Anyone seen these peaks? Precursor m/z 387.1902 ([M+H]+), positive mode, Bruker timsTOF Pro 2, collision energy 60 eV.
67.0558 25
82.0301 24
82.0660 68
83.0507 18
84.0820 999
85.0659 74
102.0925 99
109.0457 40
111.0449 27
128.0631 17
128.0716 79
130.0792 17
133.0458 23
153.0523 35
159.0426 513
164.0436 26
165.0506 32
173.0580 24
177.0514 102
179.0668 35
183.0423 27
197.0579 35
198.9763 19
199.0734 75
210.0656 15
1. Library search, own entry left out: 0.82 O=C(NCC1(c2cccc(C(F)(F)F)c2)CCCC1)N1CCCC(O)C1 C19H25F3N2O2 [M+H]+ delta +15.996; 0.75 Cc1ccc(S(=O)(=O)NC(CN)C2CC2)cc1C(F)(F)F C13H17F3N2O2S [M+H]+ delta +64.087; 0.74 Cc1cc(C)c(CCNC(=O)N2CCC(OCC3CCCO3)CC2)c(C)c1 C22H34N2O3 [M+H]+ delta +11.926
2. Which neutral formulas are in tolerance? C19H25F3N2O3 (+3.1 ppm), C24H28ClFO (+4.3 ppm), C12H31ClN8S2 (+7.1 ppm), C19H23FN6O2 (-9.7 ppm); 86 CHNOPSFCl formulas within 10 ppm
3. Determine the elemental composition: C19H25F3N2O3
4. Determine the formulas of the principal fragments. 199.0734 C11H10F3+, 177.0514 C11H7F2+, 159.0426 C8H6F3+, 128.0716 C6H10NO2+, 102.0925 C5H12NO+, 85.0659 C5H9O+, 84.0820 C5H10N+, 82.0660 C5H8N+
5. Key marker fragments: 84.0820 = tetrahydropyridinium (piperidine type)
6. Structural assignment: O=C(NCC1(c2cccc(C(F)(F)F)c2)CCOCC1)N1CCCC(O)C1
7. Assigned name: 3-hydroxy-N-({4-[3-(trifluoromethyl)phenyl]oxan-4-yl}methyl)piperidine-1-carboxamide
